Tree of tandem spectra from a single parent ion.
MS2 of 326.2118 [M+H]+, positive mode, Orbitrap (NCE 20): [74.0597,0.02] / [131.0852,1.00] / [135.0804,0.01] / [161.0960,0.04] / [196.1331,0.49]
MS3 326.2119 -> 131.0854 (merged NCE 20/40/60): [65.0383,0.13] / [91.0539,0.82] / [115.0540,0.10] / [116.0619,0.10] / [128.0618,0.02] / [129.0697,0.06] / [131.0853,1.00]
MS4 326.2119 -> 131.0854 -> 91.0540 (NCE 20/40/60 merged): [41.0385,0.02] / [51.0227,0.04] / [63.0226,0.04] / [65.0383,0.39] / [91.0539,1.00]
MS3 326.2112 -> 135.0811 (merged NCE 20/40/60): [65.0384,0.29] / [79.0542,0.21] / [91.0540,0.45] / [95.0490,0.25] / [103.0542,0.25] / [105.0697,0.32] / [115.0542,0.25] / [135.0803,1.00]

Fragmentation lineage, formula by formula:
C21H28NO2+ -(C11H17NO2)-> C10H11+ -(C3H4)-> C7H7+
C21H28NO2+ -(C12H17NO)-> C9H11O+
Best-fit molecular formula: C21H27NO2
Which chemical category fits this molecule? Tetralins
What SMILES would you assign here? CCc1ccccc1OCC(O)CNC1CCCc2ccccc21
